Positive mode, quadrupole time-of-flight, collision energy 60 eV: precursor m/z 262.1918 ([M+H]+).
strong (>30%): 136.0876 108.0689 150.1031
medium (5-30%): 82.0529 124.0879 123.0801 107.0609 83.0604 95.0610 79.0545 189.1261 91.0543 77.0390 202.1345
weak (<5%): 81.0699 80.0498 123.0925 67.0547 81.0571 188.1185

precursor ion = C15H24N3O+
fragments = 150.1031 C8H12N3+; 136.0876 C7H10N3+; 108.0689 C6H8N2+
formula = C15H23N3O
rdbe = 6
groups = pyrrolidine; pyrimidine
smiles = Cc1cc(N2CCC3(CCOCC3)C2C)nc(C)n1
name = 2-(2,6-dimethylpyrimidin-4-yl)-1-methyl-8-oxa-2-azaspiro[4.5]decane
